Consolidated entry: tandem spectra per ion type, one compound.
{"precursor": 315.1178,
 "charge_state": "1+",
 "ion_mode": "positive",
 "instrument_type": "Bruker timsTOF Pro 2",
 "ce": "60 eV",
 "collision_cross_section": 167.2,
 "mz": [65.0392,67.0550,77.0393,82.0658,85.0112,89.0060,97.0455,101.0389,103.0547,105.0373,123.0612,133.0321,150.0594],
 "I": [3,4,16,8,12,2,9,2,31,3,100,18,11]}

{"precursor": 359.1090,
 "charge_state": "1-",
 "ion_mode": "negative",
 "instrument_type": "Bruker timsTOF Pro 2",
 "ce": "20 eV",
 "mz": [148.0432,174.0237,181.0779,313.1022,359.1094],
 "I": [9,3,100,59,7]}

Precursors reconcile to 314.1105 from 315.1178 as [M+H]+; 314.1108 from 359.1090 as [M+HCOO]-.
{"formula": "C14H19FN2O3S", "fragments": "from the [M+HCOO]- precursor, 313.1022 C14H18FN2O3S-, 181.0779 C9H10FN2O-, 148.0432 C5H10NO2S-", "smiles": "N(Cc1ccc(C)c(F)c1)C(=O)NCC1CCCS1(=O)=O"}
